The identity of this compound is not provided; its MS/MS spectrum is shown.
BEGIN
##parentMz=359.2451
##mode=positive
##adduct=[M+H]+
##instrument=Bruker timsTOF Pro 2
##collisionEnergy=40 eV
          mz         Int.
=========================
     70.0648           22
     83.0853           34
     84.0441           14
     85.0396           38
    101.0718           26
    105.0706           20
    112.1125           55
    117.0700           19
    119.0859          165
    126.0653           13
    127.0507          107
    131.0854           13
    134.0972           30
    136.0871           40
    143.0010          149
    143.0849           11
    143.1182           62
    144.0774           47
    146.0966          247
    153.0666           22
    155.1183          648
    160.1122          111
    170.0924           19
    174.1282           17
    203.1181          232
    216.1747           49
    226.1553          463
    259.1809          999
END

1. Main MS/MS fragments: 259.1809 C16H23N2O+; 226.1553 C11H20N3O2+; 203.1181 C12H15N2O+; 155.1183 C8H15N2O+; 146.0966 C10H12N+
2. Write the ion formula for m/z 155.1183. C8H15N2O+
3. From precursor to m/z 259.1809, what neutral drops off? C4H8N2O
4. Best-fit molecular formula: C20H30N4O2
5. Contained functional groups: amide; tertiary amine; urea; benzene ring
6. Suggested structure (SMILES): CC(C)(C)C(CN1CCc2ccccc2C1)NC(=O)N1CC(C(N)=O)C1
7. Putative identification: N1-[3,3-dimethyl-1-(1,2,3,4-tetrahydroisoquinolin-2-yl)butan-2-yl]azetidine-1,3-dicarboxamide
